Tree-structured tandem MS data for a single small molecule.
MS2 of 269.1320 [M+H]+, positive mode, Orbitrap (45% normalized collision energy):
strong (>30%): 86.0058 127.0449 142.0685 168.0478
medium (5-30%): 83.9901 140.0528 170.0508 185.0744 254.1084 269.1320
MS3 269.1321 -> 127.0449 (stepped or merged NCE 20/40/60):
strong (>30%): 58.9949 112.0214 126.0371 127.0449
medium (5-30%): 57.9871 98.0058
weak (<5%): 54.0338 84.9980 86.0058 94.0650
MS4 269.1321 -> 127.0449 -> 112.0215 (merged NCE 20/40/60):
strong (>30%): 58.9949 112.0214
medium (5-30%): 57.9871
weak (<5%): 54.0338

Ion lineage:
C13H21N2O2S+ -(C7H12NO2)-> C6H9NS+ -(CH3)-> C5H6NS+
MolecularFormula:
C13H20N2O2S
Assigned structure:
CC(C)(C)c1ncc(C(=O)NCC2CCCO2)s1
